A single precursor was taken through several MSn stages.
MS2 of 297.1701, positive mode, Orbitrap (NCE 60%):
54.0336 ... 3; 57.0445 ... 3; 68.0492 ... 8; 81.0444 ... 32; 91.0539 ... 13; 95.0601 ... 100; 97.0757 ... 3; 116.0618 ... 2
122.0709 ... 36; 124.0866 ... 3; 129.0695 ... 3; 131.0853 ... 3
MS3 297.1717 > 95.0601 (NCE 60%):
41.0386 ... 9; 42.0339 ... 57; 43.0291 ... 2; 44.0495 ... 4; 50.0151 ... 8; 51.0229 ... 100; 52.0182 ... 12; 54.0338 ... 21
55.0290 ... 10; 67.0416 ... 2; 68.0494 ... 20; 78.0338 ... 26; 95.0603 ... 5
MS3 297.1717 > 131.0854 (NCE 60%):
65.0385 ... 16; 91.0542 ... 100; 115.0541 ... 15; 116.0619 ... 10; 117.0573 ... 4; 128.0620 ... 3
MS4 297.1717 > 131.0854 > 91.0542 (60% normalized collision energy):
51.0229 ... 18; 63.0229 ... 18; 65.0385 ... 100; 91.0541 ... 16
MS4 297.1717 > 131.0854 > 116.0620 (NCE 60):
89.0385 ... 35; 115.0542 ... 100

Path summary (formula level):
C17H21N4O+ -(C12H14N2O)-> C5H7N2+
C17H21N4O+ -(C7H10N4O)-> C10H11+ -(C3H4)-> C7H7+
C17H21N4O+ -(C7H10N4O)-> C10H11+ -(CH3)-> C9H8+
PRECURSOR_TYPE: [M+H]+. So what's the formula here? C17H20N4O. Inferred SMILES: n1c(C(=O)N2CCC(c3ccccc3)C2)cc(C)nc1NC.
